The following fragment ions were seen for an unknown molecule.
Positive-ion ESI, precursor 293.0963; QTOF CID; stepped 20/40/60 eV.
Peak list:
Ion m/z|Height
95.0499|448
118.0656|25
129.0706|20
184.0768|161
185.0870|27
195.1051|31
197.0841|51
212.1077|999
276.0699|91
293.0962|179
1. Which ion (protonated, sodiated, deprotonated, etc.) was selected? [M+H]+
2. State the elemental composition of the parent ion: C14H17N2O3S+
3. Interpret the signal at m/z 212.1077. C14H14NO+
4. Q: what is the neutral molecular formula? C14H16N2O3S
5. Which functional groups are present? amide, sulfonamide, benzene ring
6. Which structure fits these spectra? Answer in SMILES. C1=C(C(=O)N2CCc3ccc(S(N)(=O)=O)cc32)CCC1
